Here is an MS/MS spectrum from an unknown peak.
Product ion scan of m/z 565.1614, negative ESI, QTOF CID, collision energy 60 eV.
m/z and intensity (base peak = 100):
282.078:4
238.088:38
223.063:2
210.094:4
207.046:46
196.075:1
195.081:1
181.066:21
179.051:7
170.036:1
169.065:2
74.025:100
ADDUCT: [2M-H]-
FRAGMENTS: 238.088 C15H12NO2-, 207.046 C14H7O2-, 74.025 C2H4NO2-
FORMULA: C16H13NO4
RDBE: 11
GROUPS: carboxylic acid, amide, benzene ring, furan
SMILES: O=C(O)CNC(=O)Cc1cc2c(ccc3ccccc32)o1
